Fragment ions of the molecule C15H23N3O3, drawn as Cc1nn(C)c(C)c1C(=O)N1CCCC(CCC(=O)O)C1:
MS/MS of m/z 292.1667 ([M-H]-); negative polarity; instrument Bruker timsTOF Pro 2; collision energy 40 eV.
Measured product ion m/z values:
94.054   0.08; 109.078   1.00; 134.073   0.02; 205.134   0.20; 218.131   0.02; 226.133   0.03; 248.179   0.07; 292.166   0.06
Ion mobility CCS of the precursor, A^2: 180.6
